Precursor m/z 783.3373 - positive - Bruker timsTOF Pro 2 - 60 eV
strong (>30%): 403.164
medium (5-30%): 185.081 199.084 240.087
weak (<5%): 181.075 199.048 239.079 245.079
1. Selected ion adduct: [2M+Na]+
2. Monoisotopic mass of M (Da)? 380.1736
3. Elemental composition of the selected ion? C44H48N4NaO8+
4. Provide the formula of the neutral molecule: C22H24N2O4
5. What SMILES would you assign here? CC1(C)Cc2cccc(OCC(=O)Nc3ccccc3N3CCCC3=O)c2O1
